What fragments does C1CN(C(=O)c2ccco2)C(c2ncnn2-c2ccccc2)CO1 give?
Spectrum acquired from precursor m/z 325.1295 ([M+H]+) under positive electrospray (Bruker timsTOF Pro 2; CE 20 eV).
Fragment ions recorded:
strong (>30%): 95.013 [C5H3O2+] 180.066 [C9H10NO3+] 240.077 [C13H10N3O2+] 325.130 [C17H17N4O3+]
medium (5-30%): 138.056 [C7H8NO2+] 146.072 [C8H8N3+] 188.083 [C10H10N3O+]
weak (<5%): 257.104 [C13H13N4O2+]
Collision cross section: 170.5
